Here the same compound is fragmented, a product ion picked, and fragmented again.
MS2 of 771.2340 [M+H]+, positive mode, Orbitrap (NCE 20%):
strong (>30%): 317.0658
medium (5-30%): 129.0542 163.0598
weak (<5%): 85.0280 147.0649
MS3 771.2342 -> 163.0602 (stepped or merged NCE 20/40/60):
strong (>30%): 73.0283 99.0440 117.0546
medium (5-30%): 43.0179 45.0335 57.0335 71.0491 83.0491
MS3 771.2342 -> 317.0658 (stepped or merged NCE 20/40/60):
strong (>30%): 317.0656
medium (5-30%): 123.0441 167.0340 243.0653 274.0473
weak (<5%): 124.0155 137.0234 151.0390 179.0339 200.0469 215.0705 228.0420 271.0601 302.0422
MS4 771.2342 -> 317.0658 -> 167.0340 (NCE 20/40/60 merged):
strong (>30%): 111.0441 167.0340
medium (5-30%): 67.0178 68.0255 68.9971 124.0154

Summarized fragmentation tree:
C34H43O20+ -(C28H32O15)-> C6H11O5+
C34H43O20+ -(C18H30O13)-> C16H13O7+ -(C8H6O3)-> C8H7O4+
1. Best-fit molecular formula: C34H42O20
2. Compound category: Flavonoids / Flavonoid glycosides
3. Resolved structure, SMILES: COc1cc(O)c2c(=O)c(OC3OC(COC4OC(C)C(O)C(OC5OC(C)C(O)C(O)C5O)C4O)C(O)C(O)C3O)c(-c3ccc(O)c(O)c3)oc2c1
4. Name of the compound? Xanthorhamnin
